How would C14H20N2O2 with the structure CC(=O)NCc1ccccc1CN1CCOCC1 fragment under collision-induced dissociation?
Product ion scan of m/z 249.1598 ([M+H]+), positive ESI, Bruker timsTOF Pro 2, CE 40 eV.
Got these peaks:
strong (>30%): 120.0812 [C8H10N+]
medium (5-30%): 93.0701 [C7H9+] 91.0546 [C7H7+]
weak (<5%): 105.0701 [C8H9+] 77.0392 [C6H5+]
CCS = 153.1
